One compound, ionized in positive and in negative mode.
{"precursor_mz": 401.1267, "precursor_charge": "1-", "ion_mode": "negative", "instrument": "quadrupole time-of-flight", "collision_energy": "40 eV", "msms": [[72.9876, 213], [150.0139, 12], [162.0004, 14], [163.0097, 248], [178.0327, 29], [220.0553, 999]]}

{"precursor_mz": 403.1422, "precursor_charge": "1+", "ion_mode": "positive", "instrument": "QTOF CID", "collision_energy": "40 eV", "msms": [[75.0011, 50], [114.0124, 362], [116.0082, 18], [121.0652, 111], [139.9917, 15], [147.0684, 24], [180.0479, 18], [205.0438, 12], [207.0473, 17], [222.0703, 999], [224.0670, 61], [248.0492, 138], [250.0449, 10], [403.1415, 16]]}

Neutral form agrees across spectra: 402.1340 from 401.1267 as [M-H]-, 402.1349 from 403.1422 as [M+H]+.
Formula: C17H21F3N4O2S
Fragments: from the [M-H]- precursor, 220.0553 C10H10N3OS-
Smiles: N(C(=O)Nc1nnc(Cc2cccc(OC)c2)s1)C(C(C)(C)C)C(F)(F)F
Name: 1-{5-[(3-methoxyphenyl)methyl]-1,3,4-thiadiazol-2-yl}-3-(1,1,1-trifluoro-3,3-dimethylbutan-2-yl)urea
